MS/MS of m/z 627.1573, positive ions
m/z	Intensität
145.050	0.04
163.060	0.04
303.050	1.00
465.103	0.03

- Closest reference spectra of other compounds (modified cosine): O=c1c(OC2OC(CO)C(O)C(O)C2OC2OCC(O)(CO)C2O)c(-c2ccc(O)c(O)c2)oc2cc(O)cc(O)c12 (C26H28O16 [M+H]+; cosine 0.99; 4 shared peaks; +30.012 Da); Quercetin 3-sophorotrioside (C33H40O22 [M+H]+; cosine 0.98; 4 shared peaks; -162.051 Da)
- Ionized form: [M+H]+
- Calculate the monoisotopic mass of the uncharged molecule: 626.1483
- Possible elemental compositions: C27H29F6O8P (-0.6 ppm), C28H25F3N8O2S2 (+1.0 ppm), C18H27FN10O12S (-2.3 ppm), C27H30O17 (+2.8 ppm); 562 CHNOPSFCl formulas within 5 ppm
- Which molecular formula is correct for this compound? C27H30O17
- Fragment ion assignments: 465.103 C21H21O12+; 303.050 C15H11O7+; 163.060 C6H11O5+; 145.050 C6H9O4+
- Chemical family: Flavonoids / Flavonoid glycosides
- Assign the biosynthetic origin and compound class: Shikimates and Phenylpropanoids; Flavonoids
- Groups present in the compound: phenol; alcohol; glycoside; benzene ring
- SMILES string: O=c1c(OC2OC(CO)C(OC3OC(CO)C(O)C(O)C3O)C(O)C2O)c(-c2ccc(O)c(O)c2)oc2cc(O)cc(O)c12
- Instrument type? Orbitrap ID-X
- Collision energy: NCE 15
